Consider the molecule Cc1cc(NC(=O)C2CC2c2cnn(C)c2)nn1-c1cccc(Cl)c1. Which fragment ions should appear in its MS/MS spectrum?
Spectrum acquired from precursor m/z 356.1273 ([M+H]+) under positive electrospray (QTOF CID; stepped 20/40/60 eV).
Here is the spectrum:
Product m/z	Relative intensity (%)	Annotation
80.050	9	C5H6N+
94.066	14	C6H8N+
105.046	6
111.000	8	C6H4Cl+
119.061	5	C7H7N2+
121.076	28	C7H9N2+
130.065	6
132.068	5	C8H8N2+
149.071	17	C8H9N2O+
152.027	14
164.027	9
167.037	5
206.049	7	C10H9ClN3+
208.064	42	C10H11ClN3+
246.080	30	C13H13ClN3+
274.075	100	C14H13ClN3O+
338.117	25	C18H17ClN5+
356.128	65	C18H19ClN5O+
